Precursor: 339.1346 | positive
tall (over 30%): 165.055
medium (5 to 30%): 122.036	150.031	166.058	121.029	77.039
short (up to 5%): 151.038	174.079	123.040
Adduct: [M+H]+
Candidate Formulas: C11H20ClFN6O3 (+1.1 ppm), C19H18N2O4 (+2.0 ppm), C11H20ClF5N4 (-6.9 ppm), C10H17F3N8S (+7.2 ppm), C18H21F2O2P (+7.7 ppm); 69 CHNOPSFCl formulas within 10 ppm
Formula: C19H18N2O4
Smiles: COc1cccc(C(=O)Nc2cccc(-c3ncc(C)o3)c2)c1OC
Name: 2,3-dimethoxy-N-[3-(5-methyl-1,3-oxazol-2-yl)phenyl]benzamide
Instrument: Bruker timsTOF Pro 2
Collision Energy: 40 eV
Ccs: 186.8
